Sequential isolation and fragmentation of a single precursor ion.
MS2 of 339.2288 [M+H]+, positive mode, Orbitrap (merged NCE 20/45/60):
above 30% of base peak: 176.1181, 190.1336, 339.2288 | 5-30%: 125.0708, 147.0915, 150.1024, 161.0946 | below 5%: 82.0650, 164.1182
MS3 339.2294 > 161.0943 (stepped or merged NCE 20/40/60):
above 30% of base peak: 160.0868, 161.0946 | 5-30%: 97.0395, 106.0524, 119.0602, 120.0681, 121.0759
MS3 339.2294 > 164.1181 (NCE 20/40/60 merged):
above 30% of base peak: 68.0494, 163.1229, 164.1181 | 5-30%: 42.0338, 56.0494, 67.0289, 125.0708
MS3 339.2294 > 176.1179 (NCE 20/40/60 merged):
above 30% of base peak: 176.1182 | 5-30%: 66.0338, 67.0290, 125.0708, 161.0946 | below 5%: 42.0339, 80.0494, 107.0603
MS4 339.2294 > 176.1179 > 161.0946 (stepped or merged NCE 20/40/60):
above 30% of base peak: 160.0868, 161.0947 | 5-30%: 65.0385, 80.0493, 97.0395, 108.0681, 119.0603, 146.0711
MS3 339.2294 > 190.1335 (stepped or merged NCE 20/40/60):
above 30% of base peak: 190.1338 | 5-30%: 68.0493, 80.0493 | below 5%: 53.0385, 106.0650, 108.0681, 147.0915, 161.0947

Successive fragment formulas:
C19H27N6+ -(C10H16N3)-> C9H11N3+
C19H27N6+ -(C10H13N3)-> C9H14N3+
C19H27N6+ -(C9H13N3)-> C10H14N3+ -(CH3)-> C9H11N3+
C19H27N6+ -(C8H11N3)-> C11H16N3+
Which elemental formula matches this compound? C19H26N6. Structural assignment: n1c(C2CC2)nc(C)c(C)c1N1CCN(c2nc(C)cc(C)n2)CC1.
